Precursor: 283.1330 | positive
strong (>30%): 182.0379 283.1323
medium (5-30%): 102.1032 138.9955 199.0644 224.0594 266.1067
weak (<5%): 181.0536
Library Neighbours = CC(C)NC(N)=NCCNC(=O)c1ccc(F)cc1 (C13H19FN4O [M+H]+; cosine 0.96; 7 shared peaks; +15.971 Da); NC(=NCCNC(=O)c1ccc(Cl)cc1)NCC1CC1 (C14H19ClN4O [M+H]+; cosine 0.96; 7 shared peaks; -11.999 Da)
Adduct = [M+H]+
Neutral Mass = 282.1247
Candidate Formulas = C12H24Cl2N2O (-3.0 ppm), C13H19ClN4O (+3.5 ppm), C12H19N4O2P (+4.1 ppm), C12H23ClO5 (+8.2 ppm); 26 CHNOPSFCl formulas within 10 ppm
Formula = C13H19ClN4O
Fragments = 266.1067 C13H17ClN3O+, 224.0594 C10H11ClN3O+, 182.0379 C9H9ClNO+, 138.9955 C7H4ClO+, 102.1032 C4H12N3+
Groups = amide; guanidine; benzene ring; aryl chloride
Smiles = CC(C)NC(N)=NCCNC(=O)c1ccc(Cl)cc1
Instrument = Bruker timsTOF Pro 2
Collision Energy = 20 eV
Ccs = 171.4
